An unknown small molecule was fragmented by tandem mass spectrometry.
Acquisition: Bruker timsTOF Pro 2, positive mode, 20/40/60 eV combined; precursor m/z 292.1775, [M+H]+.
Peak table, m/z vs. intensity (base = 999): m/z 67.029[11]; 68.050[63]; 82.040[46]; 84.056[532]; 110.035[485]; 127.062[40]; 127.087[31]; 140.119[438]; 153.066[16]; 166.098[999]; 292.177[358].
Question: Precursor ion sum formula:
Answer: C14H22N5O2+
Question: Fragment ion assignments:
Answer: 166.098 C8H12N3O+; 110.035 C4H4N3O+; 84.056 C3H6N3+
Question: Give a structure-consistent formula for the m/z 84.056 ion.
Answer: C3H6N3+
Question: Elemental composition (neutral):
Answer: C14H21N5O2
Question: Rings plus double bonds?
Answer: 7
Question: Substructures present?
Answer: urea, pyrazole
Question: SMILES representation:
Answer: CCCCn1nccc1NC(=O)NCc1c(C)noc1C
